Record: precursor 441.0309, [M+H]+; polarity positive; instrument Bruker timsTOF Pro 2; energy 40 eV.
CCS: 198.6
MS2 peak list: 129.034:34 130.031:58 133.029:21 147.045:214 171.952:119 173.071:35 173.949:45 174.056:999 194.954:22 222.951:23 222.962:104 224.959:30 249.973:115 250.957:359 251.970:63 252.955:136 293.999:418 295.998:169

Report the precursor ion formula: C18H14BrN6O3+. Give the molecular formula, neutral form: C18H13BrN6O3. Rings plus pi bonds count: 15. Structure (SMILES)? O=C(NCCN1C(=O)c2ccccc2C1=O)c1ccc(-n2cc(Br)cn2)nn1.
